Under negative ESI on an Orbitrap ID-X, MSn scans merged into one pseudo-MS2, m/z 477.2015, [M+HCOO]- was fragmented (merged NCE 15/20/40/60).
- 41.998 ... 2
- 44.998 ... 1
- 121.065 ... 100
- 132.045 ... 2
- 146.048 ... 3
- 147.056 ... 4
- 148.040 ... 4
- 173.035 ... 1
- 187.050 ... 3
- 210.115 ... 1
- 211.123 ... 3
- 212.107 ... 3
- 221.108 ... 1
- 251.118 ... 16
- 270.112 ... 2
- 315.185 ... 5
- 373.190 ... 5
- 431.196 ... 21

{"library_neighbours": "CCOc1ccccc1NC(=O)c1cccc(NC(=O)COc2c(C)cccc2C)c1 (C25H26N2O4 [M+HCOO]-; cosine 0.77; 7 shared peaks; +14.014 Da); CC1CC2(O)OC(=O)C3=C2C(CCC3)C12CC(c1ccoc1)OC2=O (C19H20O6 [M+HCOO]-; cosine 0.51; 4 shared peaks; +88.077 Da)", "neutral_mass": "432.2049", "candidate_formulas": "C19H30F6N2S (-0.2 ppm), C14H25F5N8O2 (+2.9 ppm), C26H28N2O4 (-3.7 ppm); 72 CHNOPSFCl formulas within 5 ppm", "formula": "C26H28N2O4", "neutral_losses": "CH2O2 (formic acid from the adduct) to 431.196", "smiles": "Cc1cccc(C)c1OCC(=O)Nc1cccc(NC(=O)COc2c(C)cccc2C)c1", "name": "2-(2,6-dimethylphenoxy)-N-(3-{[(2,6-dimethylphenoxy)acetyl]amino}phenyl)acetamide"}
